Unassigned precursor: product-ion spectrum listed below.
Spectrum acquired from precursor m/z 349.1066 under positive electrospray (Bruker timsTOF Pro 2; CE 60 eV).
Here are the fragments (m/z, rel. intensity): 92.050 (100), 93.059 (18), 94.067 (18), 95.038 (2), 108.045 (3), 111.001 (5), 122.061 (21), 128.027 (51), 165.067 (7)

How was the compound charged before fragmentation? [M+H]+. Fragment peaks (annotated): 128.027 C6H7ClN+; 122.061 C7H8NO+; 94.067 C6H8N+; 93.059 C6H7N+; 92.050 C6H6N+. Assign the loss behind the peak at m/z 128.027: C10H11N3O3. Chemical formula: C16H17ClN4O3. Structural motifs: amide, methoxy, urea, benzene ring, pyridine, aryl chloride. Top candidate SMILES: COc1ncccc1CNC(=O)NCC(=O)Nc1ccc(Cl)cc1.
